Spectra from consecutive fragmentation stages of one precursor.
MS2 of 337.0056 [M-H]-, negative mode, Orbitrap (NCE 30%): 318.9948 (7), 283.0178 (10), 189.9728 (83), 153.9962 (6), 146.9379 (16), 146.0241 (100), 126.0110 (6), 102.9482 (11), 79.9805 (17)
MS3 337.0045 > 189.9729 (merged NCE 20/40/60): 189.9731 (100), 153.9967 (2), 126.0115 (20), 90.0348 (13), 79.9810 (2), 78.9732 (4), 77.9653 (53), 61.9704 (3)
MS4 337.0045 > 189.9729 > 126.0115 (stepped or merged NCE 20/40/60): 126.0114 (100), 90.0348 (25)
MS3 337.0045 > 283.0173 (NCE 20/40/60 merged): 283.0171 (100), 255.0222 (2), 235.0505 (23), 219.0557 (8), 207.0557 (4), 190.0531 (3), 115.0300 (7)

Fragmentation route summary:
C14H10ClN2O4S- -(C8H5NO2)-> C6H5ClNO2S- -(O2S)-> C6H5ClN-
C14H10ClN2O4S- -(ClH3O)-> C14H7N2O3S-
Formula	C14H11ClN2O4S
Class	Isoindoles and derivatives / Isoindolines
Smiles	NS(=O)(=O)c1cc(C2(O)NC(=O)c3ccccc32)ccc1Cl
Name	chlorthalidone
